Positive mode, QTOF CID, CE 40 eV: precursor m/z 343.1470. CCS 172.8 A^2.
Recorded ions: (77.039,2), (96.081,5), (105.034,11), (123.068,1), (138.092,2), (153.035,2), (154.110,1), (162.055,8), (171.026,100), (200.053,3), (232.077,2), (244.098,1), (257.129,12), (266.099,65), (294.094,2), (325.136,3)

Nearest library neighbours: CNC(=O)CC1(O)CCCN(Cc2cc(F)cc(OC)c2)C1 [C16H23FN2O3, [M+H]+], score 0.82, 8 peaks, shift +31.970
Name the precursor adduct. [M+H]+
Enter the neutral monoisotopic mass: 342.1391
Assigned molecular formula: C16H20F2N2O4
SMILES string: CNC(=O)CC1(O)CCCN(Cc2cccc3c2OC(F)(F)O3)C1
What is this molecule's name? 2-{1-[(2,2-difluoro-1,3-dioxaindan-4-yl)methyl]-3-hydroxypiperidin-3-yl}-N-methylacetamide
